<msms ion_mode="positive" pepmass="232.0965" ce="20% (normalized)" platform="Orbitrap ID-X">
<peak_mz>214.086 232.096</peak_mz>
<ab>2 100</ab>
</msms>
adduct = [M+H]+
neutral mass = 231.0895
precursor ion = C13H14NO3+
formula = C13H13NO3
rdbe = 8
groups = carboxylic acid; benzene ring
smiles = CC(C)c1oc(-c2ccccc2)nc1C(=O)O
